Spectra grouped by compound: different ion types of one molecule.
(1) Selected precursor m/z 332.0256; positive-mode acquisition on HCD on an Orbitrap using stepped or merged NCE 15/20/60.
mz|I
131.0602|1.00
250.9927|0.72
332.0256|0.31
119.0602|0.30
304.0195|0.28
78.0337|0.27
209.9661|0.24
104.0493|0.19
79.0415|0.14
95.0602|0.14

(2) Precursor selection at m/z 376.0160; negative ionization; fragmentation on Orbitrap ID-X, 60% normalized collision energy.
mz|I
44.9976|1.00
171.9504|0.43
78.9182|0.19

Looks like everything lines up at 331.0183 from 332.0256 as [M+H]+; 331.0178 from 376.0160 as [M+HCOO]- neutral.
Identify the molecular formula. C12H10BrN7. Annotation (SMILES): Brc1cnc(NCc2cn(-c3ccncc3)nn2)nc1.
